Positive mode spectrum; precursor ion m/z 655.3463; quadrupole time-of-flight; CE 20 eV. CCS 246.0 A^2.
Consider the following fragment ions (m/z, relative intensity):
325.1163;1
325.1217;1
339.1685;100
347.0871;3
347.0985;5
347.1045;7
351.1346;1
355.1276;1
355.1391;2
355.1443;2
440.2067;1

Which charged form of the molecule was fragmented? [2M+Na]+
From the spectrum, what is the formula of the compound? C18H24N2O3
